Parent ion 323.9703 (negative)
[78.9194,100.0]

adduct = [M-H]-
formula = C13H12BrNO2S
fragments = 78.9194 Br-
diagnostic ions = 78.9194 = bromide
groups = amide, phenol, benzene ring, thiophene, aryl bromide
smiles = CN(Cc1cccc(O)c1)C(=O)c1csc(Br)c1
instrument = Bruker timsTOF Pro 2
collision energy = 40 eV
ccs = 170.0
